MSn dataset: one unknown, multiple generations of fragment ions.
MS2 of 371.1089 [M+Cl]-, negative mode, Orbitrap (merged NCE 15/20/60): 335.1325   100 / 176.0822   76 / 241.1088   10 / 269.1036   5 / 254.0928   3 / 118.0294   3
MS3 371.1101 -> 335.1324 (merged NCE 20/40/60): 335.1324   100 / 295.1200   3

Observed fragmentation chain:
C16H18ClF2N4O2- -(ClH)-> C16H17F2N4O2-
Q: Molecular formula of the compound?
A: C16H18F2N4O2
Q: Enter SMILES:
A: c1(C2CCCC2)cc(NC(=O)c2ccc(OCC(F)F)nc2)n[nH]1
